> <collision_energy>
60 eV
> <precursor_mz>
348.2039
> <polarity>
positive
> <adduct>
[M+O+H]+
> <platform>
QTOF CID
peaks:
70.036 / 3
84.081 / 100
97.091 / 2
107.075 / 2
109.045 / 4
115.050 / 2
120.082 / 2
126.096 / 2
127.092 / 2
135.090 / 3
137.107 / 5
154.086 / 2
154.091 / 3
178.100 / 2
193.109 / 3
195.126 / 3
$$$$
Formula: C17H25N5O2
Smiles: CC(=O)N1CCCCC1C(=O)N1CCc2nnc(N(C)C)cc2C1
Name: 1-{2-[3-(dimethylamino)-5H,6H,7H,8H-pyrido[4,3-c]pyridazine-6-carbonyl]piperidin-1-yl}ethan-1-one
